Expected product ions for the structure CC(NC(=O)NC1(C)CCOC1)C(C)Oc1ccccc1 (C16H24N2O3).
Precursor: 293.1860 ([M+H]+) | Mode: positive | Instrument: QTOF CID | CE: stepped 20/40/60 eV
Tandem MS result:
293.1870 : 50 <C16H25N2O3+>; 199.1448 : 7 <C10H19N2O2+>; 166.1234 : 100 <C10H16NO+>; 149.0970 : 12 <C10H13O+>; 115.0874 : 4 <C5H11N2O+>; 107.0500 : 13 <C7H7O+>; 102.0922 : 46 <C5H12NO+>; 98.0611 : 3 <C5H8NO+>; 95.0502 : 11 <C6H7O+>; 85.0659 : 18 <C5H9O+>; 77.0396 : 8 <C6H5+>; 72.0819 : 22 <C4H10N+>
